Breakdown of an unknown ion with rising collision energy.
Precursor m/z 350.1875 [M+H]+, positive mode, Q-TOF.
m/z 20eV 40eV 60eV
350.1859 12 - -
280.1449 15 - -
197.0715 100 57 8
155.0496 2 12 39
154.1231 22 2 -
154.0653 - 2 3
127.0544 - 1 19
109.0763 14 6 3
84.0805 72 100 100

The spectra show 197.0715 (C12H9N2O+) as the strongest signal at low energy, with 84.0805 (C5H10N+) taking its place at high energy.
- Annotate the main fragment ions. 280.1449 C17H18N3O+; 197.0715 C12H9N2O+; 154.1231 C9H16NO+; 127.0544 C10H7+; 109.0763 C6H9N2+; 84.0805 C5H10N+
- Which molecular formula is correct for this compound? C21H23N3O2
- Give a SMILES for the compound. C1CCCN(C(=O)C(C)C)C1c1nnc(-c2ccc3ccccc3c2)o1
